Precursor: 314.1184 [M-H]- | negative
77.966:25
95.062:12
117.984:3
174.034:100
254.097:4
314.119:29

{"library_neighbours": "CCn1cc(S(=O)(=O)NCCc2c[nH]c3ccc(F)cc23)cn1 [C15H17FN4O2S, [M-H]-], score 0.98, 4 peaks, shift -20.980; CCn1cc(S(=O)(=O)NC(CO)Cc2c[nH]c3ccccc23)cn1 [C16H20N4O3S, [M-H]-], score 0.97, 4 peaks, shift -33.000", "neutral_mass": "315.1253", "formula": "C13H21N3O4S", "fragments": "254.097 C11H16N3O2S-, 174.034 C5H8N3O2S-, 95.062 C5H7N2-, 77.966 NO2S-", "smiles": "CCn1cc(S(=O)(=O)NC2(CC(=O)O)CCCCC2)cn1", "instrument": "Bruker timsTOF Pro 2", "collision_energy": "stepped 20/40/60 eV", "ccs": "168.1"}
